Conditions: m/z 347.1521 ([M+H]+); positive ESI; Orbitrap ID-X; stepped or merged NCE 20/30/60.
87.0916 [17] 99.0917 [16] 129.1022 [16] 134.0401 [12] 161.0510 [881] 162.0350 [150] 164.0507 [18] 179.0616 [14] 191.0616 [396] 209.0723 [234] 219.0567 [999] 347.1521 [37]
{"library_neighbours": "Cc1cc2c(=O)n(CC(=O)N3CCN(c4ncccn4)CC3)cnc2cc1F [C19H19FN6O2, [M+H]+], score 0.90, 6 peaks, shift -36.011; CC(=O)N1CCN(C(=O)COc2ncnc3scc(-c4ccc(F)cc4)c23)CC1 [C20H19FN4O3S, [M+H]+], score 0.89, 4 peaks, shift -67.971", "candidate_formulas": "C16H27Cl2F3 (+1.8 ppm), C11H27ClN4O4S (+1.9 ppm), C17H19FN4O3 (+2.0 ppm); 32 CHNOPSFCl formulas within 5 ppm", "formula": "C17H19FN4O3", "fragments": "219.0567 C11H8FN2O2+; 191.0616 C10H8FN2O+; 161.0510 C9H6FN2+", "smiles": "CC(=O)N1CCN(C(=O)Cn2cnc3cc(F)c(C)cc3c2=O)CC1"}
